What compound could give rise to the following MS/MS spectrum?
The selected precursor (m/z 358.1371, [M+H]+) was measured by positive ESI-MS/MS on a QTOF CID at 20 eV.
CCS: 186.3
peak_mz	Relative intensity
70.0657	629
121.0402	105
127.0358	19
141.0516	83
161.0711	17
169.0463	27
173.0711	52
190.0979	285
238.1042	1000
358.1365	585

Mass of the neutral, [M+H]+ basis: 358.1371 - 1.0073 = 357.1298 Da
Of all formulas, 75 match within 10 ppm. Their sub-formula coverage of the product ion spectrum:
C14H15N9O3 +0.1 ppm, 100%
C19H17F2N3O2 +2.6 ppm, 100%
C13H19N5O7 +3.9 ppm, 100%
On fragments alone C19H17F2N3O2 and C14H15N9O3 are a draw. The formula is C19H17F2N3O2 (+2.6 ppm, RDBE 12).
Assigned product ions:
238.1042 C13H14F2NO+, loss of C6H4N2O
190.0979 C10H12N3O+, loss of C9H6F2O
141.0516 C8H7F2+, loss of C11H11N3O2
121.0402 C6H5N2O+, loss of C13H13F2NO
70.0657 C4H8N+, loss of C15H10F2N2O2; pyrrolinium (proline/pyrrolidine immonium)
Here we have 6-({1-[3-(2,4-difluorophenyl)propanoyl]pyrrolidin-3-yl}oxy)pyridine-3-carbonitrile, C19H17F2N3O2, whose SMILES is N#Cc1ccc(OC2CCN(C(=O)CCc3ccc(F)cc3F)C2)nc1.
